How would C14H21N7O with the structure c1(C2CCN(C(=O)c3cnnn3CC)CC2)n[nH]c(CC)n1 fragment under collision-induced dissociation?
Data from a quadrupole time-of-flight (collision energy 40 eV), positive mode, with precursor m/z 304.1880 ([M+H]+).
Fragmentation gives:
mass/charge,Relative intensity,Annotation
82.0656,30,C5H8N+
98.0721,49,C4H8N3+
110.0727,9,C5H8N3+
123.0927,10,C7H11N2+
124.0878,85,C6H10N3+
136.0877,19,C7H10N3+
138.1035,9,C7H12N3+
149.0959,10,
150.1034,27,C8H12N3+
151.1011,16,
162.1032,10,C9H12N3+
164.1193,100,C9H14N3+
179.1301,73,C9H15N4+
181.1457,17,C9H17N4+
188.1190,13,
207.1257,23,C10H15N4O+
CCS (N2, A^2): 178.6
